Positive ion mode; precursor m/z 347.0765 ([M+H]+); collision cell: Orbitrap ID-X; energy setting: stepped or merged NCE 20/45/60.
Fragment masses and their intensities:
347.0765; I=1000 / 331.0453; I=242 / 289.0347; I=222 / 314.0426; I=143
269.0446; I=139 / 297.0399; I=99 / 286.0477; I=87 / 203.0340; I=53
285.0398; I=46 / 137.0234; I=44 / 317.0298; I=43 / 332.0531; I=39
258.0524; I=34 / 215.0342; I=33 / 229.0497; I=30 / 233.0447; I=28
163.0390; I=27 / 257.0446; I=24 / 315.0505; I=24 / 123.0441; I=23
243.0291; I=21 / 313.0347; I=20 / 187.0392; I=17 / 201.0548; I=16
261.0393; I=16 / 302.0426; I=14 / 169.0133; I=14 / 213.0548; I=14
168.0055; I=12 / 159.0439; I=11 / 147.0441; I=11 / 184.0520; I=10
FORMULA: C17H14O8
PRECURSOR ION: C17H15O8+
FRAGMENTS: 331.0453 C16H11O8+, 314.0426 C16H10O7+, 289.0347 C14H9O7+
CLASS: O-methylated flavonoids
NP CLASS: Shikimates and Phenylpropanoids > Flavonoids > Flavonols
GROUPS: phenol; methoxy; benzene ring
NAME: Axillarin
SMILES: COc1c(O)cc2oc(-c3ccc(O)c(O)c3)c(OC)c(=O)c2c1O
